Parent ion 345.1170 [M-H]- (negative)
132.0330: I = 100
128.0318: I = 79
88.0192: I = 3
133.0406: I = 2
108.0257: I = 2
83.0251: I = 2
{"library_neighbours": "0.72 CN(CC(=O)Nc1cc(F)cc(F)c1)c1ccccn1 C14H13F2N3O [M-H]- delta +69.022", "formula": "C17H16F2N4O2", "precursor_ion": "C17H15F2N4O2-", "fragments": "132.0330 C7H4N2O-, 128.0318 C6H4F2N-", "smiles": "CN(C)Cc1noc2ccc(NC(=O)Nc3c(F)cccc3F)cc12", "instrument": "Orbitrap ID-X", "collision_energy": "NCE 60"}
